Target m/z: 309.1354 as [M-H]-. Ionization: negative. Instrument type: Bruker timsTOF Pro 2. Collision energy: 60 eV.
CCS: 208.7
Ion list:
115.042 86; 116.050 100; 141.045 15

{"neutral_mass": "310.1430", "candidate_formulas": "C17H18N4O2 (-1.0 ppm), C12H18F4N4O (+3.2 ppm), C15H23N2O3P (-6.3 ppm), C16H23ClN2O2 (-6.9 ppm), C17H23FO2S (+7.7 ppm); 31 CHNOPSFCl formulas within 10 ppm", "formula": "C17H18N4O2", "groups": "amide, benzene ring, indole, pyrazole", "smiles": "O=C(Nc1cnn(CC2CCCO2)c1)c1ccc2[nH]ccc2c1"}
